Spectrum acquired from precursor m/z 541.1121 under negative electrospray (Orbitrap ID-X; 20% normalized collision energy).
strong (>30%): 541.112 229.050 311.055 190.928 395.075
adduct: [M-H]-
neutral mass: 542.1213
formula: C30H22O10
fragments: 395.075 C21H15O8-, 311.055 C17H11O6-, 229.050 C13H9O4-
class: Phenylpropanoids and polyketides > Flavonoids > Biflavonoids and polyflavonoids
smiles: O=C1CC(c2ccc(O)cc2)Oc2cc(O)c(-c3c(O)cc(O)c4c3OC(c3ccc(O)cc3)CC4=O)c(O)c21
name: Rhusflavone
